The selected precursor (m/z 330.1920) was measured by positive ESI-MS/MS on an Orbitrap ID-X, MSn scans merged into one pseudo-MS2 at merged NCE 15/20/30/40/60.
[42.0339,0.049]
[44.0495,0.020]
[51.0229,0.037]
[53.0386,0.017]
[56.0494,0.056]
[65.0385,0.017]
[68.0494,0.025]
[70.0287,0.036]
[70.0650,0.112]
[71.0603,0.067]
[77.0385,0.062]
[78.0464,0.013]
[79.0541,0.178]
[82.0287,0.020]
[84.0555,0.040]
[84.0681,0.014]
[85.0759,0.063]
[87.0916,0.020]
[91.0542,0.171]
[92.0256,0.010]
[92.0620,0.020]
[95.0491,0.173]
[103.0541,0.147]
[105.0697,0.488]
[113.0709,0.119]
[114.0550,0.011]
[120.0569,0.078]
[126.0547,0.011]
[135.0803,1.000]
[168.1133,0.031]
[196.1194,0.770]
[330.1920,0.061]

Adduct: [M+H]+
Candidate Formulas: C17H23N5O2 (-1.4 ppm), C9H25ClFN9O (-2.2 ppm), C14H24FN5O3 (-4.8 ppm); 14 CHNOPSFCl formulas within 5 ppm
Formula: C17H23N5O2
Fragments: 196.1194 C8H14N5O+; 135.0803 C9H11O+; 105.0697 C8H9+
Rdbe: 9
Smiles: COc1cccc(C(C)N2CCN(C(=O)c3cnnn3C)CC2)c1
